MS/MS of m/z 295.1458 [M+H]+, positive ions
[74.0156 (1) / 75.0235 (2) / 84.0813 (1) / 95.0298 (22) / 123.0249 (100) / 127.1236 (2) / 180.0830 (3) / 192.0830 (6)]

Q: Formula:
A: C15H19FN2O3
Q: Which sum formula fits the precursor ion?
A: C15H20FN2O3+
Q: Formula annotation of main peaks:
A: 192.0830 C11H11FNO+; 123.0249 C7H4FO+; 95.0298 C6H4F+
Q: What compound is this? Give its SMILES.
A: CC(C(=O)O)N1CCCN(C(=O)c2ccc(F)cc2)CC1
Q: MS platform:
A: Bruker timsTOF Pro 2
Q: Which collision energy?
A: 40 eV
Q: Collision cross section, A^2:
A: 164.7
